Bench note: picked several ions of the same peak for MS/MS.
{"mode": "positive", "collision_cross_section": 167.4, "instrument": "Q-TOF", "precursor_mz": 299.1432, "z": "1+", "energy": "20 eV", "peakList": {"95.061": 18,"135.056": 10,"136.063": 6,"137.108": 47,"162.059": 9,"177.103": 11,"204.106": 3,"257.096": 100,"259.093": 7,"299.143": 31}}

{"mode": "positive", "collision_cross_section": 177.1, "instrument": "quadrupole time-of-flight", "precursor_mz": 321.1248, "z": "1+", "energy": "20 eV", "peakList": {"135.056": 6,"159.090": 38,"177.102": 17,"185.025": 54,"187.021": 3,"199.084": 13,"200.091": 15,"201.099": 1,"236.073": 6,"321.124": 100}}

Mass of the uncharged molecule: 298.1359 from 299.1432 as [M+H]+, 298.1356 from 321.1248 as [M+Na]+.
Question: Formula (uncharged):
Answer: C14H22N2O3S
Question: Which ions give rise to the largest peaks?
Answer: from the [M+Na]+ precursor, 200.091 C10H13N2NaO+; 199.084 C10H12N2NaO+; 185.025 C6H10NaO3S+; 177.102 C10H13N2O+; 159.090 C8H12N2Na+
Question: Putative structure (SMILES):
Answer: C(C)(C)N=c1ccccn1C(=O)CS(=O)(=O)CC(C)C
Question: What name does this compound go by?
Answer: 2-(2-methylpropanesulfonyl)-1-{2-[(propan-2-yl)imino]-1,2-dihydropyridin-1-yl}ethan-1-one
